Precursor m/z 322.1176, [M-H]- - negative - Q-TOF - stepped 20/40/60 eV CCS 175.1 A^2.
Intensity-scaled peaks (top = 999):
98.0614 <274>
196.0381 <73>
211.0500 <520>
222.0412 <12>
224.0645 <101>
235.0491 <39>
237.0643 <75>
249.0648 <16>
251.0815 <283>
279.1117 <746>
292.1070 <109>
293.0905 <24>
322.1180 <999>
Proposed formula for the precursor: C16H15F3N3O-. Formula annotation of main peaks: 279.1117 C15H14F3N2-; 251.0815 C13H10F3N2-; 211.0500 C10H6F3N2-. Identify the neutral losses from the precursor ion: CHNO (isocyanic acid) to 279.1117. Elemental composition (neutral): C16H16F3N3O. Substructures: amide; benzene ring; pyridine; pyrrolidine; trifluoromethyl. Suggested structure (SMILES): CC1CN(c2ccnc3cc(C(F)(F)F)ccc23)CC1C(N)=O.
